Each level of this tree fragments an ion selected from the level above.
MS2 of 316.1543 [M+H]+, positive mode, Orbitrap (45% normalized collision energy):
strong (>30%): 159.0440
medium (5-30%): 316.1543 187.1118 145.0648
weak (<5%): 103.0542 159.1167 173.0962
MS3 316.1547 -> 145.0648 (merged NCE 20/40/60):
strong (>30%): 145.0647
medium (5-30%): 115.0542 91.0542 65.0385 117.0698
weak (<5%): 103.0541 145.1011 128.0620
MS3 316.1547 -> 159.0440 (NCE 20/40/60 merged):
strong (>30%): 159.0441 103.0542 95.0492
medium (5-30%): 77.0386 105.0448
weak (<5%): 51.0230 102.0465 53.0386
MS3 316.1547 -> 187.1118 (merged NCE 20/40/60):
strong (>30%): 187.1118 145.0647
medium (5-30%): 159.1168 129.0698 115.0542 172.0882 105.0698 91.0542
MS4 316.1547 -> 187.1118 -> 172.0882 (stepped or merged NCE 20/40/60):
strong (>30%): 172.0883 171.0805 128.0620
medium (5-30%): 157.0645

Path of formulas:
C18H22NO4+ -(C8H15NO2)-> C10H7O2+
1. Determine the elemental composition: C18H21NO4
2. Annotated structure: Cc1cccc2oc(C(=O)N3CC(C)(C)OC4COCC43)cc12
